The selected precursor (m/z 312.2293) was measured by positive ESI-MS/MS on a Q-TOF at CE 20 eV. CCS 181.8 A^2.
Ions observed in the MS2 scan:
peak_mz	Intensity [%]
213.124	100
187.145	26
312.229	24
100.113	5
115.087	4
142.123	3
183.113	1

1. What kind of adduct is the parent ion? [M+H]+
2. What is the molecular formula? C16H29N3O3
3. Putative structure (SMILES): C1OC(C)(C)CN(CC(=O)NC(=O)NC2CCCCC2)C1C
